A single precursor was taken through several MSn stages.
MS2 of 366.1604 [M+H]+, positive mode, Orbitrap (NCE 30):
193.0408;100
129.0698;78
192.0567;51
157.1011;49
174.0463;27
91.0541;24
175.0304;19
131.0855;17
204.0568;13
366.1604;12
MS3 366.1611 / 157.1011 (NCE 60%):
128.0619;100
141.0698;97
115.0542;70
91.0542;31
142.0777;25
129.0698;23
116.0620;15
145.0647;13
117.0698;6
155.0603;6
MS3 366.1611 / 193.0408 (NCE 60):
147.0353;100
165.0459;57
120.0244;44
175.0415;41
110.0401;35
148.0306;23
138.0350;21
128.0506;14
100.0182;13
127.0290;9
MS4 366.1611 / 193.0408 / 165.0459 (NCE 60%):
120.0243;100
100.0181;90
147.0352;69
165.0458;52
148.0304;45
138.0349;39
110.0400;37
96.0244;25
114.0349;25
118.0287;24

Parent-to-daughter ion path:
C21H21FN3O2+, minus C9H8FN3O2 gives C12H13+
formula: C21H20FN3O2
smiles: O=C(NCC1(c2ccccc2)CCOCC1)c1cc(F)cc2nccnc12
